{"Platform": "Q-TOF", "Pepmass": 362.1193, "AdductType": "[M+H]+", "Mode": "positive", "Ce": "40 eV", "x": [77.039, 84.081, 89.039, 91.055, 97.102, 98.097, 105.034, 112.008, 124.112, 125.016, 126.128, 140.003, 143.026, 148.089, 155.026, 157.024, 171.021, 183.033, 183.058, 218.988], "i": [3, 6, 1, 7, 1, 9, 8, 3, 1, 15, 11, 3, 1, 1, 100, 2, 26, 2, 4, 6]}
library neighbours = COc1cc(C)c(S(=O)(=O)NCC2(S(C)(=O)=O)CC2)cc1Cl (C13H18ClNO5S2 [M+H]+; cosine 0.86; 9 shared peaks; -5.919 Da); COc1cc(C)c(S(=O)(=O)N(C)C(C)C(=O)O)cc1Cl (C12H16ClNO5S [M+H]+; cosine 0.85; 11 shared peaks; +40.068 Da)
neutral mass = 361.1115
candidate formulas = C13H18F2N5O3P (+1.4 ppm), C16H24ClNO4S (+1.6 ppm), C14H21ClFN5OS (-5.3 ppm); 92 CHNOPSFCl formulas within 10 ppm
formula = C16H24ClNO4S
diagnostic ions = 125.016 = chlorobenzyl; 84.081 = tetrahydropyridinium (piperidine type); 77.039 = phenyl
smiles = C1CC(C)CC(C(C)O)N1S(=O)(=O)c1cc(Cl)c(OC)cc1C
